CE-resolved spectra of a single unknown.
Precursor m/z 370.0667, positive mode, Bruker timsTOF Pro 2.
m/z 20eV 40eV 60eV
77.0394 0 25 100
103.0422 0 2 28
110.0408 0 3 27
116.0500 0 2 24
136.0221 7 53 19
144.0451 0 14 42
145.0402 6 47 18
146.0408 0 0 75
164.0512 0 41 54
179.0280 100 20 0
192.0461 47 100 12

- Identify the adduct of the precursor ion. [M+H]+
- Assign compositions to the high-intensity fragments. 192.0461 C10H7FNO2+, 164.0512 C9H7FNO+, 146.0408 C9H5FN+, 145.0402 C8H5N2O+, 116.0500 C8H6N+, 110.0408 C6H5FN+, 103.0422 C7H5N+
- Which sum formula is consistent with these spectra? C18H12FN3O3S
- Candidate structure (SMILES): c1ccc(N2C(=O)CC(Sc3nnc(-c4ccccc4)o3)C2=O)c(F)c1
